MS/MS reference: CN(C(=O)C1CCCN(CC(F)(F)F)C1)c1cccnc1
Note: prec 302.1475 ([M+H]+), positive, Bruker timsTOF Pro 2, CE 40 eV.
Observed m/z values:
mz,intensity,formula
166.0846,100,C7H11F3N+
109.0768,30,
138.0534,17,C5H7F3N+
126.0535,16,C4H7F3N+
192.0640,12,C8H9F3NO+
110.0219,9,C3H3F3N+
112.0378,4,C3H5F3N+
96.0454,2,C5H6NO+
124.0378,2,C4H5F3N+
